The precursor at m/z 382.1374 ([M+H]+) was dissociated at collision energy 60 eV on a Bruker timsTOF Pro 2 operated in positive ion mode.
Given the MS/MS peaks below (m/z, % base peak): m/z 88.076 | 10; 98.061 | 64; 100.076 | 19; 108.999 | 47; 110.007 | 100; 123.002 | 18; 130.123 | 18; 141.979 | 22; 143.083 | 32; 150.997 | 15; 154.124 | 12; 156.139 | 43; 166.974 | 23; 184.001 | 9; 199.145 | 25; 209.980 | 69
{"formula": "C16H23N5O2S2", "smiles": "N1(CC(C)C)CCOC(CNC(=O)Nc2nnc(-c3ccsc3)s2)C1"}
